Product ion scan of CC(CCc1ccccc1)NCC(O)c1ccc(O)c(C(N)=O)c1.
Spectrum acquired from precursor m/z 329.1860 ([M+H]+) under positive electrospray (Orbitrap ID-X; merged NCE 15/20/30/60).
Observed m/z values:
{"masses": [329.1860, 312.1594, 311.1753, 294.1488, 207.1128, 190.0863, 180.0657, 179.0816, 165.0546, 164.0707, 162.0549, 144.0444, 135.0440, 134.0600, 116.0495, 107.0491, 106.0650, 91.0541, 79.0541, 65.0385],
 "heights": [3, 5, 54, 17, 24, 10, 4, 14, 7, 9, 64, 3, 3, 19, 3, 4, 11, 100, 4, 2],
 "annotation": ["C19H25N2O3+", "C19H22NO3+", "C19H23N2O2+", "C19H20NO2+", "C11H15N2O2+", "C11H12NO2+", "C9H10NO3+", "C9H11N2O2+", "C9H9O3+", "C9H10NO2+", "C9H8NO2+", "C9H6NO+", "C8H7O2+", "C8H8NO+", "C8H6N+", "C7H7O+", "C7H8N+", "C7H7+", "C6H7+", "C5H5+"]}
